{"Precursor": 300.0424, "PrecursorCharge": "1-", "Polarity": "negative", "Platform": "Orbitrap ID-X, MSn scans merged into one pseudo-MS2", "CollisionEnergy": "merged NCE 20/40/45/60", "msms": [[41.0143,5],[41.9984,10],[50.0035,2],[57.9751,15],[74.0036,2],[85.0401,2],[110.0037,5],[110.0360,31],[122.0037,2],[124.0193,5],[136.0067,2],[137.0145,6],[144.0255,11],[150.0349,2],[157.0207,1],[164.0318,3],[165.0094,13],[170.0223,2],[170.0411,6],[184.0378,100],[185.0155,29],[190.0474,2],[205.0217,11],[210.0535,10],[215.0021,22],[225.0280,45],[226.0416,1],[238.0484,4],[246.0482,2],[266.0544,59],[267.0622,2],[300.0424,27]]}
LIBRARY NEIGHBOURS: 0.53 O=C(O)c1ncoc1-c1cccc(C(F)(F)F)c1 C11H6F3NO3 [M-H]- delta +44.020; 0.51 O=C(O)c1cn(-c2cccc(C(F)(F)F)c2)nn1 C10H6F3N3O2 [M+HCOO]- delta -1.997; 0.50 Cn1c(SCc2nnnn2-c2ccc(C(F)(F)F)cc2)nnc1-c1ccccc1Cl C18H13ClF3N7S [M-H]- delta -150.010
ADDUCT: [M-H]-
FORMULA: C12H10F3N3OS
PRECURSOR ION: C12H9F3N3OS-
GROUPS: thioether, benzene ring, trifluoromethyl
SMILES: Cc1n[nH]c(SCc2cccc(C(F)(F)F)c2)nc1=O
